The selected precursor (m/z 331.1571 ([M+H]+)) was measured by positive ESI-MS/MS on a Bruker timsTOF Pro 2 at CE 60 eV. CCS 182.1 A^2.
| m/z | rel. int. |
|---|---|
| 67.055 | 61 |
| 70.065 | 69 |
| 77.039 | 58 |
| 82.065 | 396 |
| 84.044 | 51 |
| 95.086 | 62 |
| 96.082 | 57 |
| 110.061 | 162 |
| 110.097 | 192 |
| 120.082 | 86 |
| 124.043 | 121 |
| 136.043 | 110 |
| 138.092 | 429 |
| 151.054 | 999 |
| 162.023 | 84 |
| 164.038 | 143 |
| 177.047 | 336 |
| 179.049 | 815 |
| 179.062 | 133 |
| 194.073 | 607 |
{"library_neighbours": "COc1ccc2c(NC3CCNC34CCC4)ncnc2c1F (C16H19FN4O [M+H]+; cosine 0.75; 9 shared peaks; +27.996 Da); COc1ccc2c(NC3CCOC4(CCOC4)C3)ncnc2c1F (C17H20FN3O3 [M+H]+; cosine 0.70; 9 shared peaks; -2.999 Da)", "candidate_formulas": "C12H22F4N4S (-0.9 ppm), C17H19FN4O2 (+1.9 ppm), C14H23ClF4N2 (+3.7 ppm), C14H29ClFO3P (-8.7 ppm); 50 CHNOPSFCl formulas within 10 ppm", "formula": "C17H19FN4O2", "groups": "lactam; methoxy; benzene ring; piperidine; pyrimidine; aryl fluoride", "smiles": "COc1ccc2c(NC3CC(=O)N4CCCCC34)ncnc2c1F"}
